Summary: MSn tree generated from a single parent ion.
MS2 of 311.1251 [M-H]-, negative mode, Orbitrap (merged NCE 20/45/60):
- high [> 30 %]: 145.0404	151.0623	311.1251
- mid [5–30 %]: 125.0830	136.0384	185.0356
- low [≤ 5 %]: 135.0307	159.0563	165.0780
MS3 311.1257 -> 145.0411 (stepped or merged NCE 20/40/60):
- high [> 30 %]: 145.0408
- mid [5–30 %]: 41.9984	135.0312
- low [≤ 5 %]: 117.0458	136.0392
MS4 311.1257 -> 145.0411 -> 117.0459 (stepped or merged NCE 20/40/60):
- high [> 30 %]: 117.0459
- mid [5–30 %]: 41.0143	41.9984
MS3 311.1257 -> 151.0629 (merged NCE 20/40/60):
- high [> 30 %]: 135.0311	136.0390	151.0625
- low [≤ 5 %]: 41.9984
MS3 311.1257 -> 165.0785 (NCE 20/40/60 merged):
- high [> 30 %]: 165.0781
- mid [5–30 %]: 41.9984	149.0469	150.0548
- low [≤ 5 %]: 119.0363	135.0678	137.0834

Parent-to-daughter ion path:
C15H15N6O2- -(C7H10N4O)-> C8H5N2O- -(CO)-> C7H5N2-
C15H15N6O2- -(C9H8N2O)-> C6H7N4O-
C15H15N6O2- -(C8H6N2O)-> C7H9N4O-
Suggest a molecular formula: C15H16N6O2. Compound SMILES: CC(C)c1nc(NC(=O)Cn2cnc3ccccc3c2=O)n[nH]1.
